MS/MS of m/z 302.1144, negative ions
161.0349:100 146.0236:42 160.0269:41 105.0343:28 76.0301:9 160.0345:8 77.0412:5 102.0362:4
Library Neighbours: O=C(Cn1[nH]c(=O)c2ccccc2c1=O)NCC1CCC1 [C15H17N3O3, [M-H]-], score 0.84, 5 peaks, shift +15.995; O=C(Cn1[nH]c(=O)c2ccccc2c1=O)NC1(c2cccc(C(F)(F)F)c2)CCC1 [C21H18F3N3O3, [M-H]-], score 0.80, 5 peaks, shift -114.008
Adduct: [M-H]-
Candidate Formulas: C15H17N3O4 (-0.8 ppm), C11H21F3NO3P (+1.9 ppm), C10H18ClN7O2 (+2.1 ppm); 36 CHNOPSFCl formulas within 10 ppm
Formula: C15H17N3O4
Precursor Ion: C15H16N3O4-
Name: 2-(1,4-dioxo-1,2,3,4-tetrahydrophthalazin-2-yl)-N-[(oxolan-3-yl)methyl]acetamide
Smiles: O=C(Cn1[nH]c(=O)c2ccccc2c1=O)NCC1CCOC1
Instrument: Bruker timsTOF Pro 2
Collision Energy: 60 eV
Ccs: 173.4
